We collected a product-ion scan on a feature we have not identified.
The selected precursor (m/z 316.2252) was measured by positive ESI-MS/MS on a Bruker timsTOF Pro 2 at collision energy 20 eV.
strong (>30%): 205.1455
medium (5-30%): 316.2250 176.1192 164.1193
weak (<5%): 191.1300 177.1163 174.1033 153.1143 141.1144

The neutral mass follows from [M+H]+ as 316.2252 - 1.0073 = 315.2179 Da.
How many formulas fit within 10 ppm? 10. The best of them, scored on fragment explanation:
C13H26FN7O -1.2 ppm, 11%
C16H25N7 +2.5 ppm, 97%
C15H29N3O4 +6.7 ppm, 78%
C13H29N7S -8.2 ppm, 8%
Assigned: C16H25N7; ppm error +2.5; rings + double bonds 8.
Assigned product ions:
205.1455 C11H17N4+, loss of C5H9N3
177.1163 C9H13N4+, loss of C7H13N3
176.1192 C10H14N3+, loss of C6H12N4
164.1193 C9H14N3+, loss of C7H12N4
153.1143 C7H13N4+, loss of C9H13N3
Cleavage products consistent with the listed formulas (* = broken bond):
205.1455 *CN1CCCC1c1ccc(N(C)C)nn1
176.1192 *CCCC(*)c1ccc(N(C)C)nn1
164.1193 *CCC(*)c1ccc(N(C)C)nn1
153.1143 *CN(*)Cc1nnc(C)n1CC
Taken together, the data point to c1cc(N(C)C)nnc1C1CCCN1Cc1nnc(C)n1CC (C16H25N7).
Heads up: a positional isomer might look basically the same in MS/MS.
